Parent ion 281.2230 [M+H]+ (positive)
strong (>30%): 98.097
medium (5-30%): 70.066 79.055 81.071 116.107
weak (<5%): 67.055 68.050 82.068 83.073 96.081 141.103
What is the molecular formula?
C16H28N2O2
For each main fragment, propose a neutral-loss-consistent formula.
141.103 C7H13N2O+; 116.107 C6H14NO+; 98.097 C6H12N+; 83.073 C5H9N+; 81.071 C6H9+; 79.055 C6H7+; 70.066 C4H8N+; 67.055 C5H7+
Translate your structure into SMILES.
CN(CC1(O)CCC1)C(=O)NCC1(C2CCC2)CCC1
Instrument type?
Bruker timsTOF Pro 2
CE:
40 eV
CCS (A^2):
172.3
